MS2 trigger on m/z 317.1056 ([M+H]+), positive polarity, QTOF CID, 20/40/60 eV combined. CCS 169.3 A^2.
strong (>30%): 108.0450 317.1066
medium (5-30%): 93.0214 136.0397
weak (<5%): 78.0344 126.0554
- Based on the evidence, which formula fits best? C17H17ClN2O2
- Enter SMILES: COc1ccnc(C(=O)N2CCCCc3cc(Cl)ccc32)c1
- Assigned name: 7-chloro-1-(4-methoxypyridine-2-carbonyl)-2,3,4,5-tetrahydro-1H-1-benzazepine
